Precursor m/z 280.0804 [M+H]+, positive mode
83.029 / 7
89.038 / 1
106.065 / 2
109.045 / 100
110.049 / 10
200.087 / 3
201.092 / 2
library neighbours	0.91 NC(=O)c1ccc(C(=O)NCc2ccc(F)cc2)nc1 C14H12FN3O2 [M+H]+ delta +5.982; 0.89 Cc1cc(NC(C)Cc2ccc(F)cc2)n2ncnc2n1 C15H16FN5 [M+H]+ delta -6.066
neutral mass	279.0729
formula	C14H14FNO2S
smiles	CS(=O)(=O)c1cccc(NCc2cccc(F)c2)c1
instrument	Bruker timsTOF Pro 2
collision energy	40 eV
ccs	166.9
